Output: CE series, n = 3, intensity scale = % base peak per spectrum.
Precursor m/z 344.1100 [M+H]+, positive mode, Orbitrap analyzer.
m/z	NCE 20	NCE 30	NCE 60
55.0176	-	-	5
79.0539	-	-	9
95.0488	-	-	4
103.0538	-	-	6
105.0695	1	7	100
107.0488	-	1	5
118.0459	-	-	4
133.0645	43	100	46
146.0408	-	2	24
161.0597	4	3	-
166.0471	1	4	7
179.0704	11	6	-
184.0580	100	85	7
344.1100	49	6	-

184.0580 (C6H9F3NO2+) rules the low-energy spectrum, and 105.0695 (C8H9+) rules the high-energy one.
FRAGMENTS: 184.0580 C6H9F3NO2+, 146.0408 C6H6F2NO+, 133.0645 C9H9O+, 105.0695 C8H9+
FORMULA: C16H16F3NO4
SMILES: O=C(C1COc2ccccc2C1)N1CCC(C(=O)O)(C(F)(F)F)C1
